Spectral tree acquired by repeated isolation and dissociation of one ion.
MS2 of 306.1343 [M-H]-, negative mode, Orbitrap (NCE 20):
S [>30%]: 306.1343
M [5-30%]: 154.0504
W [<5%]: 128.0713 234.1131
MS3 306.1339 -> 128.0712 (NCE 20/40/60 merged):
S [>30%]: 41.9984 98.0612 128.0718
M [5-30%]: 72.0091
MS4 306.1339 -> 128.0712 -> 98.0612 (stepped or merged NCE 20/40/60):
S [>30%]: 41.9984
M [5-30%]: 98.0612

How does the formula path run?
C16H20NO5- -(C10H10O3)-> C6H10NO2- -(CH2O)-> C5H8NO-
Formula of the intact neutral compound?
C16H21NO5
Structure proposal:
CCOc1ccccc1CNC(=O)C1CC(C)C(C(=O)O)O1
